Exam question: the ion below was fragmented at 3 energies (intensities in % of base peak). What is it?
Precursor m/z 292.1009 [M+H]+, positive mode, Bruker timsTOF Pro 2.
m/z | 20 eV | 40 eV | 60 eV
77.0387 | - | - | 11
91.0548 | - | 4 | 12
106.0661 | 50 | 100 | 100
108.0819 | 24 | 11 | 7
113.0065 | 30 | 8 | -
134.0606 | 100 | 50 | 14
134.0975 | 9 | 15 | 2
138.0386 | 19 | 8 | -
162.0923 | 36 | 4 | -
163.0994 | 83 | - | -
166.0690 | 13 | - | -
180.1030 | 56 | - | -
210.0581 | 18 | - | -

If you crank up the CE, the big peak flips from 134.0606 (C8H8NO+) to 106.0661 (C7H8N+).
Annotate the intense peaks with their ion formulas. 210.0581 C10H12NO2S+; 166.0690 C9H12NS+; 163.0994 C10H13NO+; 162.0923 C10H12NO+; 134.0975 C9H12N+; 134.0606 C8H8NO+; 113.0065 C5H5OS+; 108.0819 C7H10N+. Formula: C15H17NO3S. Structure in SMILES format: c1(S(=O)C(C)C(=O)Nc2ccccc2C)ccoc1C.
